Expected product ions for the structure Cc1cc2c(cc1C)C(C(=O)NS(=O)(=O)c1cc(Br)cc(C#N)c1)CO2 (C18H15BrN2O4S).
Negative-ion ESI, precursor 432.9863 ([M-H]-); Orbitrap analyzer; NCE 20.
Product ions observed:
161.060:36[C10H9O2-] 195.940:14 258.917:4[C7H4BrN2O2S-] 432.986:100[C18H14BrN2O4S-]
